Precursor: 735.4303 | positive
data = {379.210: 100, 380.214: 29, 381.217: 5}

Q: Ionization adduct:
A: [2M+Na]+
Q: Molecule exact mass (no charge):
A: 356.2212
Q: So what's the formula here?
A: C20H28N4O2
Q: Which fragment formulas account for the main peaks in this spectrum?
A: 379.210 C20H28N4NaO2+
Q: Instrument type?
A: Bruker timsTOF Pro 2
Q: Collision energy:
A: 20/40/60 eV combined
Q: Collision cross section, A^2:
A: 275.7
